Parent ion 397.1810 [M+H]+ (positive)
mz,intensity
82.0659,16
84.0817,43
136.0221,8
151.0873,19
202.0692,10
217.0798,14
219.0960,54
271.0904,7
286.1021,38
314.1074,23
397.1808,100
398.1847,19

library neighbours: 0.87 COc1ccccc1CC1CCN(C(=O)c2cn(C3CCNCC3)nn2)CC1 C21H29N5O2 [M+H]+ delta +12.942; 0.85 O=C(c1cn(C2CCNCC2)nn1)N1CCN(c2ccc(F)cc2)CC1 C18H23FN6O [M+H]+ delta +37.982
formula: C20H24N6OS
precursor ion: C20H25N6OS+
fragments: 314.1074 C15H16N5OS+, 219.0960 C12H15N2S+, 217.0798 C12H13N2S+, 202.0692 C12H12NS+, 136.0221 C7H6NS+, 84.0817 C5H10N+, 82.0659 C5H8N+
smiles: O=C(c1cn(C2CCNCC2)nn1)N1CCC(c2nc3ccccc3s2)CC1
instrument: Bruker timsTOF Pro 2
collision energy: 20/40/60 eV combined
ccs: 195.2
